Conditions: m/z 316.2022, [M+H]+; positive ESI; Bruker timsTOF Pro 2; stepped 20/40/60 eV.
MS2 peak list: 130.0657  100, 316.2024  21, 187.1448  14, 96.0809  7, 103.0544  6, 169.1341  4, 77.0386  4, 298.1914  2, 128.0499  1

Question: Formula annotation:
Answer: C18H25N3O2
Question: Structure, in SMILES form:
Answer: CN(C)C(=O)CC1(O)CCCN(Cc2cccc3[nH]ccc23)C1
